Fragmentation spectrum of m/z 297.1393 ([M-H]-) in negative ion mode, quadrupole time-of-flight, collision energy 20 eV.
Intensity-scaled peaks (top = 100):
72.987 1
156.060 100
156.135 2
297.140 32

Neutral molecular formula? C13H22N4O2S. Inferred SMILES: C1CC(C)(NC(=O)Nc2nnc(CC(C)C)s2)CCO1.
